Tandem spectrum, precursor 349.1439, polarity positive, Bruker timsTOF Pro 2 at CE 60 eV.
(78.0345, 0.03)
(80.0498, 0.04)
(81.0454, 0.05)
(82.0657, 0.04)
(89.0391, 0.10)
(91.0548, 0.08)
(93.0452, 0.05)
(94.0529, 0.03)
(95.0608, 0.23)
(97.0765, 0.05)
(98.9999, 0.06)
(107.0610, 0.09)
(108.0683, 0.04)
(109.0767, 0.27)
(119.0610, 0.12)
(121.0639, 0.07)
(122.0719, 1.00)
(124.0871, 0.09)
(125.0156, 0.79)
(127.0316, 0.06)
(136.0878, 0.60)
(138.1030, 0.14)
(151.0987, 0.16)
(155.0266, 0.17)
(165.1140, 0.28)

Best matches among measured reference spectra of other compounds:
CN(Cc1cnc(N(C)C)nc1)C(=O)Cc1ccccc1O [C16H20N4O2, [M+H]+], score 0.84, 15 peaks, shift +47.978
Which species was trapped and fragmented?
[M+H]+
Formulas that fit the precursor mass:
C17H21ClN4O2 (+3.8 ppm), C20H17FN4O (-5.8 ppm), C12H22Cl2N8 (+6.2 ppm), C11H22F2N2O8 (+6.3 ppm); 80 CHNOPSFCl formulas within 10 ppm
Formula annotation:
C17H21ClN4O2
Which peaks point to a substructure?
125.0156 = chlorobenzyl
Candidate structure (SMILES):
COc1cccc(Cl)c1CC(=O)N(C)Cc1cnc(N(C)C)nc1
Known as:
2-(2-chloro-6-methoxyphenyl)-N-{[2-(dimethylamino)pyrimidin-5-yl]methyl}-N-methylacetamide
